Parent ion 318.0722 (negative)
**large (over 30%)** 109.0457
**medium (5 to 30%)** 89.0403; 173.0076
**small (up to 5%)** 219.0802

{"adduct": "[M-H]-", "candidate_formulas": "C15H14FN3O2S (+1.3 ppm), C11H23Cl2NO3S (+6.0 ppm), C12H16Cl2FN5 (+8.8 ppm); 63 CHNOPSFCl formulas within 10 ppm", "formula": "C15H14FN3O2S", "precursor_ion": "C15H13FN3O2S-", "smiles": "CNc1ccc(C#N)cc1NS(=O)(=O)c1ccc(C)cc1F", "name": "N-[5-cyano-2-(methylamino)phenyl]-2-fluoro-4-methylbenzene-1-sulfonamide", "instrument": "Bruker timsTOF Pro 2", "collision_energy": "40 eV", "ccs": "171.4"}
